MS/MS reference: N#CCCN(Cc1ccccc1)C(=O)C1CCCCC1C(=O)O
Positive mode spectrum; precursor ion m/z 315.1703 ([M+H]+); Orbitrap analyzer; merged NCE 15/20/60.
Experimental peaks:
Peak m/z   Rel. Int.
=====================
81.0700    4
91.0543    100
161.1072   14
297.1598   46
315.1698   3
